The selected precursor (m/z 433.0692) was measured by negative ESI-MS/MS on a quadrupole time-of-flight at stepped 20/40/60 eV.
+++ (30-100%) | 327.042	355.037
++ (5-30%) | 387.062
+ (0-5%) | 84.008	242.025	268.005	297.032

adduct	[M+HCOO]-
formula	C16H15F3N2O4S
smiles	C(F)(F)(F)c1cccc(-c2nc(CC(=O)NCC(O)C(=O)OC)cs2)c1
